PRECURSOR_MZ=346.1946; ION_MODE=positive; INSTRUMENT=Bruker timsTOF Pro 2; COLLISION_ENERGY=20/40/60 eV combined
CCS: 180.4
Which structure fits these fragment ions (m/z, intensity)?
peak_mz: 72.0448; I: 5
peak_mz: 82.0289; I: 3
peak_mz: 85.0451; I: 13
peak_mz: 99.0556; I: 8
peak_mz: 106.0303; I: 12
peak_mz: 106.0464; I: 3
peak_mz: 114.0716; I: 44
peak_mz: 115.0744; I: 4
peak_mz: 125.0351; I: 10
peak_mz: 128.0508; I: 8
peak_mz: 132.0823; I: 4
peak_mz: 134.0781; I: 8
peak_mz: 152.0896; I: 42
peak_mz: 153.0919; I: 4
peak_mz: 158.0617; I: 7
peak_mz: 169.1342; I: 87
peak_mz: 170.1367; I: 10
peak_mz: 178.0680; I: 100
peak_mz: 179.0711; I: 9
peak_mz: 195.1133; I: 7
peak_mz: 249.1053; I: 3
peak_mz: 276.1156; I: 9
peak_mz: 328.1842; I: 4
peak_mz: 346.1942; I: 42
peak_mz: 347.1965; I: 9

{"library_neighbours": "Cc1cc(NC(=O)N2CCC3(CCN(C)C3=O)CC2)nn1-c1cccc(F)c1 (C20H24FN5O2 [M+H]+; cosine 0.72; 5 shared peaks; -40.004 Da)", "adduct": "[M+H]+", "neutral_mass": "345.1864", "candidate_formulas": "C17H29FNO3P (+1.2 ppm), C16H25F2N3O3 (+2.7 ppm), C16H25F6N (-5.2 ppm); 38 CHNOPSFCl formulas within 10 ppm", "formula": "C16H25F2N3O3", "fragments": "178.0680 C7H10F2NO2+; 169.1342 C9H17N2O+; 114.0716 C6H9FN+", "rdbe": "5", "groups": "alcohol, urea, piperidine", "smiles": "CCC(CC)c1cc(CNC(=O)N2CCC(F)(F)C(CO)C2)on1", "name": "4,4-difluoro-3-(hydroxymethyl)-N-{[3-(pentan-3-yl)-1,2-oxazol-5-yl]methyl}piperidine-1-carboxamide"}
